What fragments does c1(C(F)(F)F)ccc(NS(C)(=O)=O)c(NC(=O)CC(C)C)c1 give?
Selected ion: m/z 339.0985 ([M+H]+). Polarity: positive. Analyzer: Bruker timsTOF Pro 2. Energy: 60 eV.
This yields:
80.050 4 C5H6N+
107.061 4
126.059 9
148.038 3
149.044 3
175.048 7 C7H6F3N2+
176.056 100
CCS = 173.2
